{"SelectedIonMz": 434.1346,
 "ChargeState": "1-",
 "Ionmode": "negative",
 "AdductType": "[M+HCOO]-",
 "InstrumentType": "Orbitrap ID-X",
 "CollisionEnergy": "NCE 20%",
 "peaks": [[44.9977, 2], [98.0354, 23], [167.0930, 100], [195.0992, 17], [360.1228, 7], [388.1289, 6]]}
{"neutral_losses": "CH2O2 (formic acid from the adduct) to 388.1289", "formula": "C17H20ClN7O2", "smiles": "O=C(Cn1cnnn1)N1CCN(C(=O)NC2CCc3c(Cl)cccc32)CC1"}
